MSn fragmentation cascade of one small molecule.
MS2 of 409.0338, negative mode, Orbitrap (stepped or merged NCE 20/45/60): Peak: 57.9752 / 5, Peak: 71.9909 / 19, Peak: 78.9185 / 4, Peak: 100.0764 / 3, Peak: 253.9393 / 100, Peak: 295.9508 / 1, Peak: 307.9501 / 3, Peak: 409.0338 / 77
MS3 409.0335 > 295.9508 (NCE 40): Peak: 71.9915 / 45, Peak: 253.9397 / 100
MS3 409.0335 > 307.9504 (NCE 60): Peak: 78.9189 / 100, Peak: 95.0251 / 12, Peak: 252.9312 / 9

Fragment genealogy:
C16H18BrN4O2S- -(C6H11NO)-> C10H7BrN3OS-
C16H18BrN4O2S- -(C5H11NO)-> C11H7BrN3OS-
In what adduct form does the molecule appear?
[M-H]-
Top-ranked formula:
C16H19BrN4O2S
Putative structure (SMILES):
CC(C)(C)C(=O)NCCC(=O)Nc1nc(-c2ccc(Br)cn2)cs1
